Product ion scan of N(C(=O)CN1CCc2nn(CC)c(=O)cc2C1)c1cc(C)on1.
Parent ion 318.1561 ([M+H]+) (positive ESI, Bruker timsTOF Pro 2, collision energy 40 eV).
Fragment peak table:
>30% | 150.0666 [C7H8N3O+]	179.1059	192.1138 [C10H14N3O+]
5-30% | 163.0873 [C9H11N2O+]	164.0831 [C8H10N3O+]	178.0978 [C9H12N3O+]
<5% | 107.0607 [C6H7N2+]	109.0761 [C6H9N2+]	122.0713 [C6H8N3+]	135.0922 [C8H11N2+]	137.1076 [C8H13N2+]	152.0808 [C7H10N3O+]	163.0744
CCS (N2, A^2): 180.6
